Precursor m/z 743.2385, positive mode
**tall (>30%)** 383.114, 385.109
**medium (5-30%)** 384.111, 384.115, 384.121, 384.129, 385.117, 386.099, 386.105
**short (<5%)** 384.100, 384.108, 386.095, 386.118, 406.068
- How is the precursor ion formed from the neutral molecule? [2M+Na]+
- State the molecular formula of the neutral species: C19H21ClN2O3
- Instrument: Bruker timsTOF Pro 2
- CE: 20 eV
- CCS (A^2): 258.1
